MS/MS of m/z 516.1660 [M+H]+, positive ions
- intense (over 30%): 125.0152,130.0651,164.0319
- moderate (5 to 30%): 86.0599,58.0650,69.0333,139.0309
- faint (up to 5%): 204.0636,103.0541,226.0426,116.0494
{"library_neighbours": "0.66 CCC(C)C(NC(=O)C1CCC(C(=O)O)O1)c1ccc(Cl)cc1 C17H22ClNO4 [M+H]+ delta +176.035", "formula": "C27H25ClF3N3O2", "diagnostic_ions": "125.0152 = chlorobenzyl", "class": "Stilbenes", "smiles": "CC(NC(=O)C(C)(C)Oc1ccc(C(F)(F)F)cn1)C(Cc1ccc(Cl)cc1)c1cccc(C#N)c1", "instrument": "Orbitrap ID-X", "collision_energy": "60% (normalized)"}
